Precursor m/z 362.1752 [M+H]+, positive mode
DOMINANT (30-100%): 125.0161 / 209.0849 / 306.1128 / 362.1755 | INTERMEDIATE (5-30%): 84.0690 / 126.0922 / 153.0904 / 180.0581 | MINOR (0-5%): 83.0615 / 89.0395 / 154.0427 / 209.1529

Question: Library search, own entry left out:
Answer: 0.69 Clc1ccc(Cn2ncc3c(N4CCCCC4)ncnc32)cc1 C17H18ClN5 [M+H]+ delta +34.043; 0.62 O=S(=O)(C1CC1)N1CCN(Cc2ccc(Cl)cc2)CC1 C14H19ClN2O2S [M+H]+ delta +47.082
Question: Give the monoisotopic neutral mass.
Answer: 361.1669
Question: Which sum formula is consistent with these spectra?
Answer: C18H24ClN5O
Question: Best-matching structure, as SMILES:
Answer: CC(C)(C)n1cc(C(=O)N2CCN(Cc3cccc(Cl)c3)CC2)nn1
Question: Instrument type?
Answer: Bruker timsTOF Pro 2
Question: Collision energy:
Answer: stepped 20/40/60 eV
Question: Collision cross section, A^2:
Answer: 195.2
